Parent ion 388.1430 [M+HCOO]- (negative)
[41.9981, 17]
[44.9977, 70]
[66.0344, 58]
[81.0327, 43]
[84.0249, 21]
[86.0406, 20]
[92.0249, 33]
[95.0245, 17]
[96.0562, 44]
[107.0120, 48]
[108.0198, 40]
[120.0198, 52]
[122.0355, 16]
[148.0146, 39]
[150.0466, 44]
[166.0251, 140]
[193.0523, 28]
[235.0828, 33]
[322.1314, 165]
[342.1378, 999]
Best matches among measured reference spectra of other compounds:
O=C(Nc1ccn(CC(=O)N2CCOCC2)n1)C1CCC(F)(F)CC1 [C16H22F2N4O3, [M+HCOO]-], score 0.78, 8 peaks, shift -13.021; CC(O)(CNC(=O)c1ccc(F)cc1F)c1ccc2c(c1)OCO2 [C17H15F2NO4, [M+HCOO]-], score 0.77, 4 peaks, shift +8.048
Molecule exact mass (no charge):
343.1456
Which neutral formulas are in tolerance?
C14H19F2N5O3 (-2.3 ppm), C9H22FN7O4S (+2.9 ppm), C16H23ClFN3O2 (-4.3 ppm); 24 CHNOPSFCl formulas within 5 ppm
Empirical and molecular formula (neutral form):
C14H19F2N5O3
2D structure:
O=C(Cn1cc(NC(=O)N2CCC(F)(F)C2)cn1)N1CCOCC1
Instrument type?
Orbitrap ID-X
Collision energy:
NCE 15/20/60 merged
